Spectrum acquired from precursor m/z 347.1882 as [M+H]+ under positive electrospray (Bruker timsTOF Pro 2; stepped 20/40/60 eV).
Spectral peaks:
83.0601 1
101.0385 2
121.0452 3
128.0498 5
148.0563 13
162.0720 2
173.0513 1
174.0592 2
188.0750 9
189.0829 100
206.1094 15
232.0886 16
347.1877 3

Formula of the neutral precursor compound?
C18H23FN4O2
Annotated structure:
Cn1ccnc1C(NC(=O)NC1CCC(O)CC1)c1ccccc1F
